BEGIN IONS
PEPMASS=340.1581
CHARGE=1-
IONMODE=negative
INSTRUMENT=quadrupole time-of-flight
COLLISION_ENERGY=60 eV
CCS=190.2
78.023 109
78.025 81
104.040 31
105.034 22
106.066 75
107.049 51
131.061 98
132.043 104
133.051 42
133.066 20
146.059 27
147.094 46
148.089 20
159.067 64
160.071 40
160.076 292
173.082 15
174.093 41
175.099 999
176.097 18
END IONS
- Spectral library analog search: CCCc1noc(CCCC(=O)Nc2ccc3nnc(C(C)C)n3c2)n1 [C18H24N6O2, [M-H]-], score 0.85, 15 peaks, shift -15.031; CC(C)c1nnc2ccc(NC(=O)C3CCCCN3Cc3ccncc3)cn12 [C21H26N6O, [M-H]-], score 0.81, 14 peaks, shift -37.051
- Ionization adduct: [M-H]-
- Which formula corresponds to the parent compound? C18H20FN5O
- Functional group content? urea, benzene ring, pyridine, aryl fluoride
- Which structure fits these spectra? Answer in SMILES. CC(C)c1nnc2ccc(NC(=O)NCCc3cccc(F)c3)cn12
- Identity: 1-[2-(3-fluorophenyl)ethyl]-3-[3-(propan-2-yl)-[1,2,4]triazolo[4,3-a]pyridin-6-yl]urea
